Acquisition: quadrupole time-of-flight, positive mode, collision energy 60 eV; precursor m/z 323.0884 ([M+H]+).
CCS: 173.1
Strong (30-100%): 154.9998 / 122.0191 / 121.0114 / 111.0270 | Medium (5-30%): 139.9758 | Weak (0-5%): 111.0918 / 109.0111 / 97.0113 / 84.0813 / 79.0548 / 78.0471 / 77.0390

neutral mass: 322.0810
precursor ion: C15H19N2O2S2+
fragments: 154.9998 C7H7S2+; 122.0191 C7H6S+; 121.0114 C7H5S+
formula: C15H18N2O2S2
rdbe: 8
groups: amide, lactam, thioether, piperazine, thiophene
smiles: O=C(C1SCCc2sccc21)N1CCN(C2CC2)C(=O)C1
